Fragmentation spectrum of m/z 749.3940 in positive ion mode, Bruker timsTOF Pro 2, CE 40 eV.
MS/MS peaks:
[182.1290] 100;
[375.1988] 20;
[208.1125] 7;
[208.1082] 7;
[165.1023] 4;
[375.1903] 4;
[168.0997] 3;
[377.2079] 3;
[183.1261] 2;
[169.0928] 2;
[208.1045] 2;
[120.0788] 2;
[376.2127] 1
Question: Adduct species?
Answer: [2M+H]+
Question: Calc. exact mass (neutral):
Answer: 374.1930
Question: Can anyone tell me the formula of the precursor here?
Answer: C34H51F6N8O4+
Question: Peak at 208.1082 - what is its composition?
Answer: C10H14N3O2+
Question: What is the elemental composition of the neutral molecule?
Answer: C17H25F3N4O2
Question: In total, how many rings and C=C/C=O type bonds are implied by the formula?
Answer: 6
Question: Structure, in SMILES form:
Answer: CCc1n[nH]c(=O)c(CNC(=O)NC2CCC(C(F)(F)F)CC2)c1CC
